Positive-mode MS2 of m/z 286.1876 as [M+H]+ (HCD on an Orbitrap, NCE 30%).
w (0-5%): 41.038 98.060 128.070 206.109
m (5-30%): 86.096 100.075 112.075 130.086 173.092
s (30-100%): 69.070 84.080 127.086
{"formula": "C12H23N5O3", "rdbe": "4", "smiles": "CC1(CCCNC(=O)NCCCCC(N)C(=O)O)N=N1", "name": "DiZPK"}
